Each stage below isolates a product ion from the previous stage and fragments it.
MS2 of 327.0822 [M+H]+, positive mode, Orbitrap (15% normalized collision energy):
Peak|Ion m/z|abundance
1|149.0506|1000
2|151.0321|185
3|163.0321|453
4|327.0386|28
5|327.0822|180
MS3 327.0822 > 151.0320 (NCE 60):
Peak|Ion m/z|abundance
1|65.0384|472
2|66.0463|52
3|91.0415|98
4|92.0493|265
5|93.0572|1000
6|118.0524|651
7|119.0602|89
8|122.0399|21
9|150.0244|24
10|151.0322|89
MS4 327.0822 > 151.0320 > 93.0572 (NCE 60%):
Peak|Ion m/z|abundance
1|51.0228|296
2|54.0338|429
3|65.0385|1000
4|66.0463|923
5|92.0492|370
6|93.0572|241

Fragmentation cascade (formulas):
C15H12FN6S+ -(C8H5FN4)-> C7H7N2S+
Candidate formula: C15H11FN6S. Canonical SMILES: n1nc(CSc2nc3ccccc3[nH]2)n(-c2ccc(F)cc2)n1.
